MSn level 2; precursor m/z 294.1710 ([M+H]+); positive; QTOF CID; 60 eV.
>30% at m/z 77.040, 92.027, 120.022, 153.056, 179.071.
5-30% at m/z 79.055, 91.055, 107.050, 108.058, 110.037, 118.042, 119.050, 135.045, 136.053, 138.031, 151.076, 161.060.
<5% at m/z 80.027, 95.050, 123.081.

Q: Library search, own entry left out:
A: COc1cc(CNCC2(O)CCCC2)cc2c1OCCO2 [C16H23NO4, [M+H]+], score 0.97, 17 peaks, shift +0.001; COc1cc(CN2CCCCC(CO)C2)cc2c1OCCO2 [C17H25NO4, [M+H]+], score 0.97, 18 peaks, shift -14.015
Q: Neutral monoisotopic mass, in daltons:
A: 293.1627
Q: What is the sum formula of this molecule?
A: C16H23NO4
Q: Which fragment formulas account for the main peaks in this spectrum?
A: 179.071 C10H11O3+; 153.056 C8H9O3+; 138.031 C7H6O3+; 120.022 C7H4O2+; 110.037 C6H6O2+; 92.027 C6H4O+; 91.055 C7H7+; 77.040 C6H5+
Q: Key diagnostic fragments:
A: 91.055 = benzyl/tropylium, 77.040 = phenyl
Q: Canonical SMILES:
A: COc1cc(CNC2CCCCC2O)cc2c1OCCO2
